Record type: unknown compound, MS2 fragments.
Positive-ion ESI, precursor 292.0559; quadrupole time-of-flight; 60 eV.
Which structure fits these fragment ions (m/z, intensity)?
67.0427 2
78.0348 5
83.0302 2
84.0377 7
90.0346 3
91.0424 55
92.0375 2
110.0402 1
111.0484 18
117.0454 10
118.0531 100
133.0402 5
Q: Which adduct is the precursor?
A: [M+H]+
Q: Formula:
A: C13H10FN3O2S
Q: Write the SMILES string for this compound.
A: O=S(=O)(Nc1ccc(F)cc1)c1c[nH]c2ncccc12
Q: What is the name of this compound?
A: N-(4-fluorophenyl)-1H-pyrrolo[2,3-b]pyridine-3-sulfonamide
